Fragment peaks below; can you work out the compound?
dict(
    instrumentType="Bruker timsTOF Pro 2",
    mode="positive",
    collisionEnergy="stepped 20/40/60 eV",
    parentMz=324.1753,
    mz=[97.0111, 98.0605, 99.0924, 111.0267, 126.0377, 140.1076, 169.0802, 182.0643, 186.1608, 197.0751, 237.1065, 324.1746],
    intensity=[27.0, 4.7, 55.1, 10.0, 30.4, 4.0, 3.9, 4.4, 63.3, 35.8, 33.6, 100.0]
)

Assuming [M+H]+, what neutral mass results? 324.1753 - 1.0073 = 323.1680 Da.
Only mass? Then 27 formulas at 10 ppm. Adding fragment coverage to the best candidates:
C13H26FN3O3S +0.4 ppm, 73%
C12H25N3O7 -3.8 ppm, 47%
C16H25N3O2S +3.9 ppm, 100%
C11H26ClN7S +6.6 ppm, 74%
C9H22FN9OS +8.7 ppm, 100%
Equal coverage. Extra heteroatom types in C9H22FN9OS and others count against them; C16H25N3O2S stands (+3.9 ppm, RDBE 6).
Taking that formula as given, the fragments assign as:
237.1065 C12H17N2OS+, loss of C4H9NO
197.0751 C9H13N2OS+, loss of C7H13NO
186.1608 C9H20N3O+, loss of C7H6OS
126.0377 C6H8NS+, loss of C10H18N2O2
111.0267 C6H7S+, loss of C10H19N3O2
99.0924 C5H11N2+, loss of C11H15NO2S
97.0111 C5H5S+, loss of C11H21N3O2
The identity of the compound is C1CN(CC(=O)NC(C)C)CCN1C(=O)CCc1ccsc1, formula C16H25N3O2S.
